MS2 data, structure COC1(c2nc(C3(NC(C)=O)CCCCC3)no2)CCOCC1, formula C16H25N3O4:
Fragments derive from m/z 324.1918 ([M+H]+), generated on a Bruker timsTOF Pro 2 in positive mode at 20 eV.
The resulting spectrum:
strong (>30%): 98.097 [C6H12N+] 115.076 [C6H11O2+] 140.107 [C8H14NO+] 233.129 [C13H17N2O2+] 292.166 [C15H22N3O3+] 324.192 [C16H26N3O4+]
medium (5-30%): 135.092 [C8H11N2+] 265.156 [C14H21N2O3+]
